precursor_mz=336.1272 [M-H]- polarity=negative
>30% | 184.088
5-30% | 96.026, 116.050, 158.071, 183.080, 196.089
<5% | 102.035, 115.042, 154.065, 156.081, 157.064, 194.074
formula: C18H16FN5O
rdbe: 13
smiles: O=C(c1cncc(F)c1)N1CCCC1c1nc(-c2ccccc2)n[nH]1
instrument: Bruker timsTOF Pro 2
collision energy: 60 eV
ccs: 179.9
